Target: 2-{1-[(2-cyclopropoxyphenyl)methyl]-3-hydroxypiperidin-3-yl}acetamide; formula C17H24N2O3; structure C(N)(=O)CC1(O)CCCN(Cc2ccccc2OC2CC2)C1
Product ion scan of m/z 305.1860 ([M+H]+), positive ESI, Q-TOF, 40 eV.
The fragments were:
- LARGE [above 30% of base peak]: 91.054 107.050 147.081
- MEDIUM [5-30%]: 119.086 132.057 129.070 117.071
- SMALL [below 5%]: 119.049 128.063 145.066 131.050 127.055 79.054 77.039
CCS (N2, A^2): 168.2
